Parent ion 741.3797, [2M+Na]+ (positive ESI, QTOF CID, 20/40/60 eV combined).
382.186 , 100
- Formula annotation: C18H25N5O3
- Assign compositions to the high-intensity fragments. 382.186 C18H25N5NaO3+
